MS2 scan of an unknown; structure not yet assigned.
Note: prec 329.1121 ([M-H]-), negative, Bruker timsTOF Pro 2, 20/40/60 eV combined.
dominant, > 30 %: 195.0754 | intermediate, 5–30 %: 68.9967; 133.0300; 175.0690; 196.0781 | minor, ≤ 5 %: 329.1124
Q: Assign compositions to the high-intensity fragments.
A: 195.0754 C7H10F3N2O-; 175.0690 C7H9F2N2O-; 133.0300 C8H5O2-; 68.9967 CF3-
Q: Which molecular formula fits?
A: C15H17F3N2O3
Q: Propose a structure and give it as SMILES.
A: O=C(NCC(F)(F)F)C1CCCN1C(=O)Cc1ccccc1O
